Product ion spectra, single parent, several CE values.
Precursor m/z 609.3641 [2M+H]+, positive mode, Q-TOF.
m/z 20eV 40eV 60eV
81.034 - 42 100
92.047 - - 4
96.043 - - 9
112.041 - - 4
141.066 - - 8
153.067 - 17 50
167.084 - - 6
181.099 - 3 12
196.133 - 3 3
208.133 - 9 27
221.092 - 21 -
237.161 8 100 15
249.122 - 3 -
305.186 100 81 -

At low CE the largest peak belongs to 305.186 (C17H25N2O3+); by high CE, 81.034 (C5H5O+) is largest.
Question: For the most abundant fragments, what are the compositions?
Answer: 305.186 C17H25N2O3+; 237.161 C13H21N2O2+; 221.092 C11H13N2O3+; 153.067 C7H9N2O2+; 81.034 C5H5O+
Question: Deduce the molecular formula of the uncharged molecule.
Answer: C17H24N2O3
Question: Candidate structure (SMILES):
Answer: CC1(C)CN(C(=O)C2CC(=O)N(Cc3ccco3)C2)C1(C)C
Question: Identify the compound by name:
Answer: 1-[(furan-2-yl)methyl]-4-(2,2,3,3-tetramethylazetidine-1-carbonyl)pyrrolidin-2-one
